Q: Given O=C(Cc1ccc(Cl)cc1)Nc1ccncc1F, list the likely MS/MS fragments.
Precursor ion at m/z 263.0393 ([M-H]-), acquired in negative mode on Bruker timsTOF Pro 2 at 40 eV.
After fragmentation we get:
91.0304/54[C5H3N2-] 103.0297/72[C6H3N2-] 111.0362/762[C5H4FN2-] 119.0240/44[C6H3N2O-] 125.0160/999[C7H6Cl-] 150.0113/240[C8H5ClN-] 150.9956/126[C8H4ClO-] 157.0417/48 207.0558/193[C13H7N2O-] 214.0304/22 243.0335/378[C13H8ClN2O-]
CCS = 158.9
